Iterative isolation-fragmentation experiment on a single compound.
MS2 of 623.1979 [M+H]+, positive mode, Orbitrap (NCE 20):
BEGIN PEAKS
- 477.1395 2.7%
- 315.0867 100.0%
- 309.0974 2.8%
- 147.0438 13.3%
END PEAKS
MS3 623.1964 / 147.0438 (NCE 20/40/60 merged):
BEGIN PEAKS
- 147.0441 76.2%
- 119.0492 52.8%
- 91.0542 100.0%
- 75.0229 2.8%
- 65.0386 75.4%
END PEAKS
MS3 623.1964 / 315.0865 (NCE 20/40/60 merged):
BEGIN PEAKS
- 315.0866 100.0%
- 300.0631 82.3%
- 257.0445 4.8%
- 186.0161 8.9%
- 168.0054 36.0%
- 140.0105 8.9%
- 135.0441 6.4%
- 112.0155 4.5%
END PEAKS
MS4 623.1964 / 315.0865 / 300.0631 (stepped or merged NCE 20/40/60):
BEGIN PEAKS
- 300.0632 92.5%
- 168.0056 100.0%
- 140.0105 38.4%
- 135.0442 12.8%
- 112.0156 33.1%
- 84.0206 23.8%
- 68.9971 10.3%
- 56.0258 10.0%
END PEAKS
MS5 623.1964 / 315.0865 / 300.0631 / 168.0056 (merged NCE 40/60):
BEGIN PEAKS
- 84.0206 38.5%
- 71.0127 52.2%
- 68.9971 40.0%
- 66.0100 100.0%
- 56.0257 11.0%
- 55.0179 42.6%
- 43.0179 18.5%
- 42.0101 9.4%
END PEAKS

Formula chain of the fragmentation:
C29H35O15+, minus C20H28O13 gives C9H7O2+
C29H35O15+, minus C12H20O9 gives C17H15O6+, minus CH3 gives C16H12O6+, minus C9H8O gives C7H4O5+
1. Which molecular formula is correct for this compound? C29H34O15
2. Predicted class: Phenylpropanoids and polyketides > Flavonoids > Flavonoid glycosides
3. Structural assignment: COc1ccc(-c2cc(=O)c3c(O)c(OC)c(OC4OC(CO)C(O)C(O)C4OC4OC(C)C(O)C(O)C4O)cc3o2)cc1
